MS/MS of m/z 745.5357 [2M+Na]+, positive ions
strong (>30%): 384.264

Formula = C21H35N3O2
Precursor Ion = C42H70N6NaO4+
Rdbe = 6
Instrument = Bruker timsTOF Pro 2
Collision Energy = 40 eV
Ccs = 284.4
